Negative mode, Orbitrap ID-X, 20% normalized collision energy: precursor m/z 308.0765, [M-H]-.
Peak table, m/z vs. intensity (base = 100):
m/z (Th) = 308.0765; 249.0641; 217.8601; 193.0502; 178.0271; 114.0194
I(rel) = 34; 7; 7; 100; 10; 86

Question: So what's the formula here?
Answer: C14H15NO7
Question: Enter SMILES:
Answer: COc1c(O)c(C)cc2oc(NC(C)C(=O)O)c(O)c(=O)c12
